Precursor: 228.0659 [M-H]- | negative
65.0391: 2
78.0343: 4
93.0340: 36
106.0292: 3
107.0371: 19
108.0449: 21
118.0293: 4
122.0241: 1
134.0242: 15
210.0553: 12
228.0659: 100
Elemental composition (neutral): C13H11NO3. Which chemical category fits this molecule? Benzenoids > Benzene and substituted derivatives > Anilides. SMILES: O=C(Nc1ccc(O)cc1)c1ccccc1O. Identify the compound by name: osalmid. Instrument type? Orbitrap ID-X. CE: stepped or merged NCE 20/45/60.
